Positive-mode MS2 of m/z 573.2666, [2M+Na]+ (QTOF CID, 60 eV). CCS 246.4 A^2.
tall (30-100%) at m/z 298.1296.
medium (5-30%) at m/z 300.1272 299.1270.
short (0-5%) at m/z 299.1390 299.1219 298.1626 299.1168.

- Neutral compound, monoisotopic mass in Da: 275.1382
- What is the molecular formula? C13H17N5O2
